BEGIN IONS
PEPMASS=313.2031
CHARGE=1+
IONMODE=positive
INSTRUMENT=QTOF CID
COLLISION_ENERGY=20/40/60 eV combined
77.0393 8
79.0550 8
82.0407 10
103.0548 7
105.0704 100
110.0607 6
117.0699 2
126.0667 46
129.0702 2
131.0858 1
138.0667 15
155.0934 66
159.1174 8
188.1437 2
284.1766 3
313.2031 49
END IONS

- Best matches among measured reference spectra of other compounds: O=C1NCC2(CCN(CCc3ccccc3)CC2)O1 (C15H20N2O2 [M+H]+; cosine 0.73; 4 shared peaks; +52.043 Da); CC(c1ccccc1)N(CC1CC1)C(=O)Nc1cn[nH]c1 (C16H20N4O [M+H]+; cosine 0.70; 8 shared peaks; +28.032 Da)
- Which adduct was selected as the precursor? [M+H]+
- Calculate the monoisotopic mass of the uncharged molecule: 312.1950
- So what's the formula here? C18H24N4O
- Can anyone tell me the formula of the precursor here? C18H25N4O+
- Substructures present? secondary amine, benzene ring
- What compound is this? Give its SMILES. Cc1ccccc1CC(NCc1nnc2n1CCOC2)C1CC1
